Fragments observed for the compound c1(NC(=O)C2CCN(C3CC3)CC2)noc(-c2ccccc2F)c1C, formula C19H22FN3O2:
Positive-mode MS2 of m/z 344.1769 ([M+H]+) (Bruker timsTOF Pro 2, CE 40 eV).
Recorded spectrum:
          m/e    norm. int.
---------------------------
     344.1776             2
     193.0781             9
     152.1075           100
     150.0921             2
     148.0563             4
     134.0972            10
     132.0815             2
     124.1127            34
     124.0762             2
     122.0974             4
     119.0736             3
      96.0815             7
      95.0859             2
      94.0657             3
      82.0661             3
      80.0504             3
